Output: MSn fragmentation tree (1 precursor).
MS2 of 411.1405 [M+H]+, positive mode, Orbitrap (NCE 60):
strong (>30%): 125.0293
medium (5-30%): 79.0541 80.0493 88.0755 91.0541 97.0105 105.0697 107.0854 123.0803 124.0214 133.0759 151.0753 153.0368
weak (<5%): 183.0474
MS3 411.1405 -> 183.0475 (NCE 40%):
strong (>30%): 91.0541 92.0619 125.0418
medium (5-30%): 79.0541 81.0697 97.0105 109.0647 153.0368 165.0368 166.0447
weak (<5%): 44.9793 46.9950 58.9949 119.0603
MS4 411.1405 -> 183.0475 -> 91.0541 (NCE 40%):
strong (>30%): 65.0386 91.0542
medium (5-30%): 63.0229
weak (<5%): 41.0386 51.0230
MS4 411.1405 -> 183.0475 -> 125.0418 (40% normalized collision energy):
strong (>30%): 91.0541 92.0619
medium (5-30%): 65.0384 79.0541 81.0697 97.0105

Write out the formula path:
C19H27N2O4S2+ -(C10H16N2O2S)-> C9H11O2S+ -(C2H4O2S)-> C7H7+
C19H27N2O4S2+ -(C10H16N2O2S)-> C9H11O2S+ -(C2H2O2)-> C7H9S+
1. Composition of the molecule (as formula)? C19H26N2O4S2
2. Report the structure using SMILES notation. COc1cc(C)c(C)cc1S(=O)(=O)NCC(c1cccs1)N1CCOCC1
